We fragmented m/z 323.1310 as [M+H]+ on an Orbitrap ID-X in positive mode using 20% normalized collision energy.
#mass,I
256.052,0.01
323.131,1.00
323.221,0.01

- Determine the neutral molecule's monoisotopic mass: 322.1241
- Neutral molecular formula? C15H16F2N4O2
- Any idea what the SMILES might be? O=C(c1ncn(-c2ccc(OC(F)F)cc2)n1)N1CCCCC1
